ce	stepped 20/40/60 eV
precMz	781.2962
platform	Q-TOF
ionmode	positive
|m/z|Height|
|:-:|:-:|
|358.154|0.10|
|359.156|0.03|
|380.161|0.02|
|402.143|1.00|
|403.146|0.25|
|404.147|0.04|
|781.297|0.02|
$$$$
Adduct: [2M+Na]+
Formula: C21H21N3O4
Smiles: CC1CN(C(=O)Cn2nc(-c3ccccc3)oc2=O)CC(c2ccccc2)O1
